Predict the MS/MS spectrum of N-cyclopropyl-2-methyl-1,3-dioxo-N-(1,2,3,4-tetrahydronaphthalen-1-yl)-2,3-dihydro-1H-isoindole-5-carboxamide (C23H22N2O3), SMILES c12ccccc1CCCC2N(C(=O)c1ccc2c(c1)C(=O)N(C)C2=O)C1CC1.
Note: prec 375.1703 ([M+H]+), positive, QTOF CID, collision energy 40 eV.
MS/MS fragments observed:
91.0542:65[C7H7+] 103.0185:38[C7H3O+] 116.0612:20[C9H8+] 129.0701:27[C10H9+] 131.0863:999[C10H11+] 160.0400:100[C9H6NO2+] 188.0346:431[C10H6NO3+]
CCS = 191.7
